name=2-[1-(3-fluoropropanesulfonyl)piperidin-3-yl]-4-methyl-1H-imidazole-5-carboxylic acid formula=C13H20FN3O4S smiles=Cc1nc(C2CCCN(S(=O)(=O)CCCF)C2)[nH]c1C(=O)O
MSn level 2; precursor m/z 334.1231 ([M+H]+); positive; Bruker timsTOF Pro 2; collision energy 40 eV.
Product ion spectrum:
[133.0764, 14];[134.0842, 44];[135.0558, 12];[161.0715, 12];[163.1107, 100];[175.0869, 12];[190.0980, 35];[232.1451, 12];[254.0597, 10];[274.0660, 15];[296.1066, 49];[316.1131, 75]
CCS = 174.1
